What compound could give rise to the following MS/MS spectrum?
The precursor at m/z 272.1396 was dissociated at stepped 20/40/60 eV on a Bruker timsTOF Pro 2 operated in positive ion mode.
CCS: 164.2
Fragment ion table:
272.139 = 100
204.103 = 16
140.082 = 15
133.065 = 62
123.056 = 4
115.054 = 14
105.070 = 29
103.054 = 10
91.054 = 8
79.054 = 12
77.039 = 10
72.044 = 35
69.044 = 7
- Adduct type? [M+H]+
- Monoisotopic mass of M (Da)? 271.1321
- State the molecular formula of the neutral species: C15H17N3O2
- What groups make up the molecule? amide, alcohol, benzene ring, imidazole
- Name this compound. N-[(1S,2R)-2-hydroxy-2,3-dihydro-1H-inden-1-yl]-3-(1H-imidazol-1-yl)propanamide
- SMILES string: O=C(CCn1ccnc1)NC1c2ccccc2CC1O
